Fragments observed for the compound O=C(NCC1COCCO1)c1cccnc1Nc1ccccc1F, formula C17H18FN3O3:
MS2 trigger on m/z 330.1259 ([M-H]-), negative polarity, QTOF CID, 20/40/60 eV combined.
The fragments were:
TALL: 167.062 [C11H7N2-]	310.119 [C17H16N3O3-]	330.125 [C17H17FN3O3-]
MEDIUM: 91.030 [C5H3N2-]	117.046 [C7H5N2-]	141.046 [C9H5N2-]	210.067 [C12H8N3O-]	220.088 [C14H10N3-]
SHORT: 209.060	248.082 [C15H10N3O-]
CCS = 178.5
